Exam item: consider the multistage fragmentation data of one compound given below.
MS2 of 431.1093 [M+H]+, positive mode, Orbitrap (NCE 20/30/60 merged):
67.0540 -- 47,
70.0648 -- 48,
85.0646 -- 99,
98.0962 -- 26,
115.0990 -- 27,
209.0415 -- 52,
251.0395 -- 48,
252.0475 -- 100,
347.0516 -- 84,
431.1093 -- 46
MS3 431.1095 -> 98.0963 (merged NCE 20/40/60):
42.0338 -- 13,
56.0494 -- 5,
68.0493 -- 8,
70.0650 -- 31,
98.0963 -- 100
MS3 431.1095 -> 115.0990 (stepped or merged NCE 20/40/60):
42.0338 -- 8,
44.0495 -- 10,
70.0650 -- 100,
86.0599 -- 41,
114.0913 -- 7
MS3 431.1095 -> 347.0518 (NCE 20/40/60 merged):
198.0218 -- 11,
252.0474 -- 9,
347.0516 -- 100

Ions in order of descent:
C21H23N2O4S2+ -(C15H11NO4S2)-> C6H12N+
C21H23N2O4S2+ -(C15H10NO3S2)-> C6H13NO+
C21H23N2O4S2+ -(C5H8O)-> C16H15N2O3S2+
1. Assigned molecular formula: C21H22N2O4S2
2. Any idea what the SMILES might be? CN(CC1CCCO1)S(=O)(=O)c1ccc(C(=O)Nc2ccc3sccc3c2)cc1
